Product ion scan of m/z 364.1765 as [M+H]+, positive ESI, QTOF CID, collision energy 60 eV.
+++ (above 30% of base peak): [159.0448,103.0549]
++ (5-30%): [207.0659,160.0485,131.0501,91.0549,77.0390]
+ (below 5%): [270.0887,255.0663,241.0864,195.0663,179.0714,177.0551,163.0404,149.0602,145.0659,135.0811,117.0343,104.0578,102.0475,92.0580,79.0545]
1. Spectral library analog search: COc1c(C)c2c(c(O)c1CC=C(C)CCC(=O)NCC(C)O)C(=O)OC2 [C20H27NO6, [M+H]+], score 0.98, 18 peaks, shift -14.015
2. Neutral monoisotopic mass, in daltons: 363.1682
3. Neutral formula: C19H25NO6
4. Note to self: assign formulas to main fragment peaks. 207.0659 C11H11O4+, 159.0448 C10H7O2+, 131.0501 C9H7O+, 103.0549 C8H7+, 91.0549 C7H7+
5. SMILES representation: C(CC(=O)NOCC)C(C)=CCc1c(O)c2c(c(C)c1OC)COC2=O
